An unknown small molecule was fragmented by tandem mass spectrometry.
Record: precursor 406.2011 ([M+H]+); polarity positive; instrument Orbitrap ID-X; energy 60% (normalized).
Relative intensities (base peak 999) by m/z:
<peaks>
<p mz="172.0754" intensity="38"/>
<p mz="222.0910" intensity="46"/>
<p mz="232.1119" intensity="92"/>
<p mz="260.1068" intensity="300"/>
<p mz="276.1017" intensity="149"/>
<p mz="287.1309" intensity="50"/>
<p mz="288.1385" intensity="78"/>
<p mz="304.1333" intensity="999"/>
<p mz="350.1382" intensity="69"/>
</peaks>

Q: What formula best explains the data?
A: C25H27NO4
Q: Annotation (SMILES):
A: c1(-c2c(C(OC(C)(C)C)C(=O)O)c(C)nc3ccccc23)ccc2c(c1)CCCO2
